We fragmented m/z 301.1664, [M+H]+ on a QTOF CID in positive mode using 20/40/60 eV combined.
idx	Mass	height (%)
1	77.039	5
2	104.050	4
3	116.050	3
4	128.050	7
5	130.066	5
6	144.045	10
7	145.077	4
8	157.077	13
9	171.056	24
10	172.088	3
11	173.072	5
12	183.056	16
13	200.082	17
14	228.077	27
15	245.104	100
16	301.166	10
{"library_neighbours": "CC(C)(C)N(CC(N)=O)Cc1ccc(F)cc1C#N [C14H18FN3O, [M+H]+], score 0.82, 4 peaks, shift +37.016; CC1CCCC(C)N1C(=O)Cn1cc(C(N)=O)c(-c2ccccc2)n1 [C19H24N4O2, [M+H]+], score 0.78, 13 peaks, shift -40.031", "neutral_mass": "300.1586", "formula": "C16H20N4O2", "fragments": "245.104 C12H13N4O2+, 228.077 C12H10N3O2+, 200.082 C11H10N3O+, 183.056 C11H7N2O+, 171.056 C10H7N2O+", "neutral_losses": "C4H8 (butene) to 245.104", "smiles": "O=C(Cn1cc(C(N)=O)c(-c2ccccc2)n1)NC(C)(C)C", "name": "1-[(tert-butylcarbamoyl)methyl]-3-phenyl-1H-pyrazole-4-carboxamide"}
